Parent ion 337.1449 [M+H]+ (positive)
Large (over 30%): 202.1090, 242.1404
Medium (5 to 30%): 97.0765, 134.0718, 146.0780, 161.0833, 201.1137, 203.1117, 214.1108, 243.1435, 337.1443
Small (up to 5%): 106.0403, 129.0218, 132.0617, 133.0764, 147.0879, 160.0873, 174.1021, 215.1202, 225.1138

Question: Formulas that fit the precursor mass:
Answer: C14H20N6O2S (+2.3 ppm), C18H24O4S (-5.7 ppm), C12H23F3O7 (-5.8 ppm), C14H17FN6O3 (+8.9 ppm), C11H21F5N4S (-9.2 ppm); 64 CHNOPSFCl formulas within 10 ppm
Question: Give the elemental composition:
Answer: C14H20N6O2S
Question: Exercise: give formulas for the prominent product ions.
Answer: 242.1404 C13H16N5+, 225.1138 C13H13N4+, 202.1090 C10H12N5+, 201.1137 C11H13N4+, 161.0833 C8H9N4+, 134.0718 C7H8N3+, 133.0764 C8H9N2+, 97.0765 C5H9N2+
Question: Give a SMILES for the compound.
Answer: CNS(=O)(=O)C1CCN(c2ccc(-n3nc(C)cc3C)nn2)C1
Question: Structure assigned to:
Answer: 1-[6-(3,5-dimethyl-1H-pyrazol-1-yl)pyridazin-3-yl]-N-methylpyrrolidine-3-sulfonamide
Question: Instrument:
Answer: Bruker timsTOF Pro 2
Question: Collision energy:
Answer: 40 eV
Question: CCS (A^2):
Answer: 182.4
